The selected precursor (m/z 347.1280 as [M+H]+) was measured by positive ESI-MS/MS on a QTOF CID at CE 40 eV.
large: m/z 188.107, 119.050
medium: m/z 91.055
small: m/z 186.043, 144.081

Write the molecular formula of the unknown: C17H19ClN4O2
Contained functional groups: amide, methoxy, aniline nitrogen, benzene ring, piperazine, pyrimidine, aryl chloride
Proposed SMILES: COc1ncc(Cl)c(N2CCN(C(=O)c3ccc(C)cc3)CC2)n1
